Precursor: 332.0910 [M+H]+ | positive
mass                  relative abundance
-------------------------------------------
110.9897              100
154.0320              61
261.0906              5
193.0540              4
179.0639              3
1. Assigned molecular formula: C15H14ClN5O2
2. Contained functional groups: aniline nitrogen, benzene ring, imidazole, pyrimidine, aryl chloride
3. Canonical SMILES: Cc1c(Cl)cccc1N1CCn2c1nc1c2c(=O)[nH]c(=O)n1C
4. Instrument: Orbitrap ID-X
5. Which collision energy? NCE 60%
